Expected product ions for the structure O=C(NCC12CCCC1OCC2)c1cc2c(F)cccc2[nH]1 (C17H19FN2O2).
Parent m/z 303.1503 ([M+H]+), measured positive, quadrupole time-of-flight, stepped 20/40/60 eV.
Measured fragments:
strong (>30%): 148.057 162.036 [C9H5FNO+]
medium (5-30%): 107.030 107.086 134.041 [C8H5FN+] 179.062 [C9H8FN2O+] 191.062 [C10H8FN2O+] 303.151 [C17H20FN2O2+]
weak (<5%): 79.055 81.071 [C6H9+] 91.055 124.113 [C8H14N+] 125.097 [C8H13O+] 136.057 [C8H7FN+] 142.123 [C8H16NO+] 285.140 [C17H18FN2O+]
